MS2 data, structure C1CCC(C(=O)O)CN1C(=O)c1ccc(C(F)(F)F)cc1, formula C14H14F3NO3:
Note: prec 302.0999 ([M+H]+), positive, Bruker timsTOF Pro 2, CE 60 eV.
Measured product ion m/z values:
145.027[100.0] C7H4F3+
173.024[14.7] C10H5O3+
95.029[6.3]
125.020[3.2] C7H3F2+
